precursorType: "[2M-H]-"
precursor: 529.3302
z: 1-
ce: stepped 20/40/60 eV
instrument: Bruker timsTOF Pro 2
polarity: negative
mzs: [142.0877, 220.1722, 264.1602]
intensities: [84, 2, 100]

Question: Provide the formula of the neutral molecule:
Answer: C15H23NO3
Question: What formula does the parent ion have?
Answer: C30H45N2O6-
Question: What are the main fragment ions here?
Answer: 264.1602 C15H22NO3-, 142.0877 C7H12NO2-
Question: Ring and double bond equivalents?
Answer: 5
Question: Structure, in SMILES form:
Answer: O=C(O)CC1CCCCN1C(=O)CC1=CCCCC1
